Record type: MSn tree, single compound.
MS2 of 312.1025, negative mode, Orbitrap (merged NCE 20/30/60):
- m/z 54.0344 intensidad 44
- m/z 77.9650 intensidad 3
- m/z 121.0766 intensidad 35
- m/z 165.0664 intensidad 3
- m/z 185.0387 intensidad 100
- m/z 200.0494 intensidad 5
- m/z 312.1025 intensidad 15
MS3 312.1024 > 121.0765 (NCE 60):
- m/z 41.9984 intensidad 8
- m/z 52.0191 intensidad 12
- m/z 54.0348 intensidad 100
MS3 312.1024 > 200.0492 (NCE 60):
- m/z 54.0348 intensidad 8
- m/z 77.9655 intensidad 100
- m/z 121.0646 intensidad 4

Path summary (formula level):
C13H18N3O4S- -(C6H9NO4S)-> C7H9N2-
C13H18N3O4S- -(C6H8O2)-> C7H10N3O2S-
Which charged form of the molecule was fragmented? [M-H]-
Assigned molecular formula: C13H19N3O4S
Molecular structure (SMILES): Cn1nc(C2CC2)cc1S(=O)(=O)N1CCCC1(C)C(=O)O
